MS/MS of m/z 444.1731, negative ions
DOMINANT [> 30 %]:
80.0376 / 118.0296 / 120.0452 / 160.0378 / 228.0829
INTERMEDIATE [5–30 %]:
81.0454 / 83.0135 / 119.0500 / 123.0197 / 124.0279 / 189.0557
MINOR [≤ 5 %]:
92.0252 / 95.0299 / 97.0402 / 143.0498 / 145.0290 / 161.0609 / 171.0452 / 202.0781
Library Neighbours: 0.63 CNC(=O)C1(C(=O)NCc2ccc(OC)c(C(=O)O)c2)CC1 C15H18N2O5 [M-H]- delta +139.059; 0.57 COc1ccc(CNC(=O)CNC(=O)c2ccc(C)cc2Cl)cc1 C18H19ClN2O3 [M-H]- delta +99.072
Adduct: [M-H]-
Candidate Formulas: C26H24FN3O3 (+0.5 ppm), C13H32ClN9O2S2 (-1.2 ppm), C21H33ClNO5P (+4.2 ppm); 91 CHNOPSFCl formulas within 5 ppm
Formula: C26H24FN3O3
Rdbe: 16
Smiles: O(Cc1ccccc1)c1ccc(CN(Cc2ccc(F)cc2)Cc2ncc(C(=O)O)[nH]2)cc1
Instrument: Orbitrap ID-X
Collision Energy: 60% (normalized)
